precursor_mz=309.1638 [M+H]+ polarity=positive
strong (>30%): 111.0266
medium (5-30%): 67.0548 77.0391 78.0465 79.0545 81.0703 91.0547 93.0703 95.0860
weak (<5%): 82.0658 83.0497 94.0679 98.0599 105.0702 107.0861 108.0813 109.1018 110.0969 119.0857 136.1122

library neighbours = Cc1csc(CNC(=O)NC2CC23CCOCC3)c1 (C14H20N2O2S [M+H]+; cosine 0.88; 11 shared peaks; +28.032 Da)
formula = C16H24N2O2S
smiles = Cc1csc(CNC(=O)N2CCC(C3CCOCC3)C2)c1
instrument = Bruker timsTOF Pro 2
collision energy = 60 eV
ccs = 180.2
